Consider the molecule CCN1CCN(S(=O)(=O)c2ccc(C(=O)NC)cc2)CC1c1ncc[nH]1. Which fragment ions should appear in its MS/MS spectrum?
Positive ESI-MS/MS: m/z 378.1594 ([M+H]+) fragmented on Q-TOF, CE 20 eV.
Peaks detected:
mid (5-30%): [111.093 [C6H11N2+], 69.046 [C3H5N2+], 112.100 [C6H12N2+]]
high (above 30% of base peak): [310.122 [C14H20N3O3S+], 378.160 [C17H24N5O3S+]]
